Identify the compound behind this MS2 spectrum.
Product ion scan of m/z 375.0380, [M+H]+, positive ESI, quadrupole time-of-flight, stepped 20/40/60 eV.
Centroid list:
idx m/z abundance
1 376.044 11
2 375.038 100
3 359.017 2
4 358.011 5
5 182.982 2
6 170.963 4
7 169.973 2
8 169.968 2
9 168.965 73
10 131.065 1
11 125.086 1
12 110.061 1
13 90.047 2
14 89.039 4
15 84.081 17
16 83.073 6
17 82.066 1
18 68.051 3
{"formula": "C14H19BrN2O3S", "smiles": "NC1CCCN(C(=O)CS(=O)(=O)Cc2cccc(Br)c2)C1"}
